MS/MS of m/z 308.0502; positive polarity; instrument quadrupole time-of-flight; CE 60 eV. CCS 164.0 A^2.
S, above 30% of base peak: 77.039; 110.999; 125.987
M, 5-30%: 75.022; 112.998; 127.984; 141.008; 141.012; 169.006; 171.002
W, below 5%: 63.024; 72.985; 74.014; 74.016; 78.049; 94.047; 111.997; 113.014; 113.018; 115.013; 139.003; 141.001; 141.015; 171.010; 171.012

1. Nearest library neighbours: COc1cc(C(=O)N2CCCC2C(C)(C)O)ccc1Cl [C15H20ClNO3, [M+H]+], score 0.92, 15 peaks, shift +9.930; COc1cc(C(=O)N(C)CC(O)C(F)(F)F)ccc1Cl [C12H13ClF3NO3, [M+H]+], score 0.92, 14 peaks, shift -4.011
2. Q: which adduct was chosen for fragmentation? [M+H]+
3. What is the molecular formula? C12H12ClF2NO4
4. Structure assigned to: 2-[(4-chloro-3-methoxyphenyl)formamido]-4,4-difluorobutanoic acid
5. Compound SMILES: c1(C(=O)NC(CC(F)F)C(=O)O)ccc(Cl)c(OC)c1
